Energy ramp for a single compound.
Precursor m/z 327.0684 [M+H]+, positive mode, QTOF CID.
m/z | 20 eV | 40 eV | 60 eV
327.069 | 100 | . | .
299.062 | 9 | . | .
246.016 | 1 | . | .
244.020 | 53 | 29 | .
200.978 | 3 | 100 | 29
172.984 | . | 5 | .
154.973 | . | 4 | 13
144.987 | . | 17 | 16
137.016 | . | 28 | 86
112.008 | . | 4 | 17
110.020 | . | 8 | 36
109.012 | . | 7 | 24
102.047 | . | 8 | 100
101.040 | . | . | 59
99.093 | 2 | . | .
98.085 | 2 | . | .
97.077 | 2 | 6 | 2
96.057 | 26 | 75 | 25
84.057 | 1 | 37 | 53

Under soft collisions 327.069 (C13H16ClN4O2S+) leads; under hard collisions 102.047 (C8H6+) leads.
fragments	244.020 C10H11ClNO2S+, 200.978 C8H6ClO2S+, 154.973 C7H4ClS+, 144.987 C6H6ClS+, 112.008 C6H5Cl+, 110.020 C6H6S+, 109.012 C6H5S+, 102.047 C8H6+
formula	C13H15ClN4O2S
smiles	O=S1(=O)CC(N(C)Cc2cnnn2C)c2cc(Cl)ccc21
